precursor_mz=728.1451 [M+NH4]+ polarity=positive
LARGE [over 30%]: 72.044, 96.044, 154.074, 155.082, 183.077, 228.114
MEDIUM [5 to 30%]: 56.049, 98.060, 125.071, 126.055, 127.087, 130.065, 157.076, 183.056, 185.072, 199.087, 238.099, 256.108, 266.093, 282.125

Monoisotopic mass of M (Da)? 710.1110
Provide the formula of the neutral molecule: C31H30N6O6S4
What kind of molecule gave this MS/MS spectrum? Indoles and derivatives / Pyrroloindoles
Predicted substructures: lactam, alcohol, aniline nitrogen, benzene ring, indole, piperazine, pyrrolidine
SMILES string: CN1C(=O)C2(Cc3cn(C45CC67SSC(CO)(C(=O)N6C4Nc4ccccc45)N(C)C7=O)c4ccccc34)SSC1(CO)C(=O)N2C
What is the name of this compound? Chetomin
Where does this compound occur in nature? Chaetomium globosum, Chaetomium elatum, Chaetomium cochliodes
Which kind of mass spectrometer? Orbitrap ID-X
Which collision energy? NCE 60%
